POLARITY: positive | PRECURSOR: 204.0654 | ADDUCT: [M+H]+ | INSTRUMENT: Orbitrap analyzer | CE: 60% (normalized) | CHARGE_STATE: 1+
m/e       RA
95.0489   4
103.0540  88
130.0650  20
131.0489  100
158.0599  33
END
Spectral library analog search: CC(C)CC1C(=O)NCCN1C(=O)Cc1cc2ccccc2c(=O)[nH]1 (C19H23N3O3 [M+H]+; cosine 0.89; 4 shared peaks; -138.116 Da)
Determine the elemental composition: C11H9NO3
What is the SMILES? O=C(O)Cc1cc2ccccc2c(=O)[nH]1
